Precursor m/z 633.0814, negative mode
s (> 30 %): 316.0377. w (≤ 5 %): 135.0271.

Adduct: [2M-H]-
Neutral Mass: 317.0446
Formula: C12H10F3N3O2S
Instrument: Bruker timsTOF Pro 2
Collision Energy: 20 eV
Ccs: 235.7
